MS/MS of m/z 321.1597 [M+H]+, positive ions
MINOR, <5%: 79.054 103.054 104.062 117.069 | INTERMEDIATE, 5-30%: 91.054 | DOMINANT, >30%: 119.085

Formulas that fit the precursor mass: C20H20N2O2 (-0.2 ppm), C10H18F2N8O2 (+1.1 ppm), C12H24N4O4S (+1.9 ppm), C15H21ClN6 (+2.5 ppm), C15H23F3N2S (-3.1 ppm); 18 CHNOPSFCl formulas within 5 ppm
Give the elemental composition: C20H20N2O2
Fragment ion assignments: 119.085 C9H11+, 117.069 C9H9+, 91.054 C7H7+
Are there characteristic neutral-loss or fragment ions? 91.054 = benzyl/tropylium
SMILES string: c1cc(OC)cc(-c2ccc(=O)n(Cc3cc(C)ccc3C)n2)c1
Instrument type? Orbitrap ID-X
CE: NCE 60
